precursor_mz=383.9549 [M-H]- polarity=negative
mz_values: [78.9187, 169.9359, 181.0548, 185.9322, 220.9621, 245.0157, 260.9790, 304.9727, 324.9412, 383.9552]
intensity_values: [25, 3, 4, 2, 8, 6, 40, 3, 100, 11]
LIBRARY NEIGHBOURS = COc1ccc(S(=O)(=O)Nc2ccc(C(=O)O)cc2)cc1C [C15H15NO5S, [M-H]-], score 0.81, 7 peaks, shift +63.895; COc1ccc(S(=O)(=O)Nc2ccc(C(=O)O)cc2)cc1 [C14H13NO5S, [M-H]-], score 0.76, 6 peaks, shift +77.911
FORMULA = C14H12BrNO5S
SMILES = COc1cc(S(=O)(=O)Nc2ccc(C(=O)O)cc2)ccc1Br
NAME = 4-(4-bromo-3-methoxybenzenesulfonamido)benzoic acid
INSTRUMENT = Bruker timsTOF Pro 2
COLLISION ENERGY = 40 eV
CCS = 177.8
